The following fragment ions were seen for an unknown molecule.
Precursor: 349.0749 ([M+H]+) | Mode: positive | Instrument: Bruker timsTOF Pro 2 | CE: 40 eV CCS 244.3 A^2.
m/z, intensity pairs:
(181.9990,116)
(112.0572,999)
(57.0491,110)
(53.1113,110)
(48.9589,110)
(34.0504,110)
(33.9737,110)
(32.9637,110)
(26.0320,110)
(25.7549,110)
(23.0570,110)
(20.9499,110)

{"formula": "C13H12F4N4OS", "smiles": "O=C(CCSc1nncn1CC(F)(F)F)Nc1cccc(F)c1"}
